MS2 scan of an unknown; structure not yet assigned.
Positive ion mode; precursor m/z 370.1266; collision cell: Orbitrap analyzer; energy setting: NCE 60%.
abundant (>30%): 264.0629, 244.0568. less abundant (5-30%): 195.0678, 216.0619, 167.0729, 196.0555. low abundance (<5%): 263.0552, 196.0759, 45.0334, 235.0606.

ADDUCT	[M+H]+
NEUTRAL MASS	369.1188
PRECURSOR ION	C18H19F3NO4+
FORMULA	C18H18F3NO4
RDBE	9
SMILES	c1(C(=O)OCCOCCO)ccccc1Nc1cccc(C(F)(F)F)c1
NAME	Etofenamate
